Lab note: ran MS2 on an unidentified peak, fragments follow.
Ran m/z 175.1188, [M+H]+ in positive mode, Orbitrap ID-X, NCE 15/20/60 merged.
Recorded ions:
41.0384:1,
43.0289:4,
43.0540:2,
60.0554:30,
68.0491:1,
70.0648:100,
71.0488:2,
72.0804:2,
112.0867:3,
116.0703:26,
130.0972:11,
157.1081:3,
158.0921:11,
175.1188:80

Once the [M+H]+ adduct is accounted for, M = 175.1188 - 1.0073 = 174.1115 Da.
C6H14N4O2 is the only composition matching at 5 ppm (delta -0.9 ppm, RDBE 2).
Going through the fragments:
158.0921 C6H12N3O2+, loss of ammonia (H3N)
130.0972 C5H12N3O+, loss of CH3NO
116.0703 C5H10NO2+, loss of CH5N3
112.0867 C5H10N3+, loss of CH5NO2
70.0648 C4H8N+, loss of C2H7N3O2
60.0554 CH6N3+, loss of C5H9NO2
43.0289 CH3N2+, loss of C5H12N2O2
Identified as Arginine (C6H14N4O2); SMILES: NC(N)=NCCCC(N)C(=O)O
Into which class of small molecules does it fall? Organic acids and derivatives > Carboxylic acids and derivatives > Amino acids, peptides, and analogues
Which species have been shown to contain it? Caenorhabditis elegans, Streptomyces clavuligerus and 22 more
